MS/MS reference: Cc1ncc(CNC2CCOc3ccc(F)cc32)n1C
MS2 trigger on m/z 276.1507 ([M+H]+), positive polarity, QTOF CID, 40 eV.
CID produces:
97.076	999
110.072	155
151.056	135
110.084	87
123.061	75
109.076	55
103.055	36
276.151	36
95.061	27
